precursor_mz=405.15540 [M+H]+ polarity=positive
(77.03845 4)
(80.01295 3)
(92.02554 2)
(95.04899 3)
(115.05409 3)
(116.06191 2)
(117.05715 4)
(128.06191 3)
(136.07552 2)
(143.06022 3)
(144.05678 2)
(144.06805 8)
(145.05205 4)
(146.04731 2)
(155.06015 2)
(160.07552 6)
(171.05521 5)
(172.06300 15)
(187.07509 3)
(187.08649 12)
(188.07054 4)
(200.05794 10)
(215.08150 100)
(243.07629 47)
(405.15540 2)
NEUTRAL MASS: 404.1485
CANDIDATE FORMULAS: C22H20N4O4 (-0.8 ppm), C16H29N4O2PS2 (+2.9 ppm), C17H29ClF3O3P (-3.4 ppm), C13H19F3N10S (+3.5 ppm), C13H28N2O10S (+4.1 ppm); 76 CHNOPSFCl formulas within 5 ppm
FORMULA: C22H20N4O4
FRAGMENTS: 215.08150 C12H11N2O2+, 200.05794 C11H8N2O2+, 187.08649 C11H11N2O+, 172.06300 C10H8N2O+, 144.06805 C9H8N2+
SMILES: CCOc1ccc(-c2noc(Cn3nc(-c4cccc(OC)c4)ccc3=O)n2)cc1
NAME: 2-{[3-(4-ETHOXYPHENYL)-1,2,4-OXADIAZOL-5-YL]METHYL}-6-(3-METHOXYPHENYL)-2,3-DIHYDROPYRIDAZIN-3-ONE
INSTRUMENT: Orbitrap ID-X, MSn scans merged into one pseudo-MS2
COLLISION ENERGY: merged NCE 15/20/40/60
